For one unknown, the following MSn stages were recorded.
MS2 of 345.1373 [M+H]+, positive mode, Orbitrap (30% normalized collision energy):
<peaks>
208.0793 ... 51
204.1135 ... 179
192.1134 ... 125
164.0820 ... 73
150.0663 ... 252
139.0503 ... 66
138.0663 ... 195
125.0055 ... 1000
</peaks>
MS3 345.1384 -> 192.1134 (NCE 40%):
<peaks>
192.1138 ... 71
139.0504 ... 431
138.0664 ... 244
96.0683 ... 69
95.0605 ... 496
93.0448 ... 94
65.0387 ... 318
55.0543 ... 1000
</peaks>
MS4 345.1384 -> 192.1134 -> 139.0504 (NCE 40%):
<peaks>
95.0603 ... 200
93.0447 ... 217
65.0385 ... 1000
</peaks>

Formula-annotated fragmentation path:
C17H21N4O2S+ -(C7H7NOS)-> C10H14N3O+
Formula	C17H20N4O2S
Smiles	N1(C(=O)c2ccc(C)s2)CC(C(C)NC(=O)c2ccc(C)nn2)C1
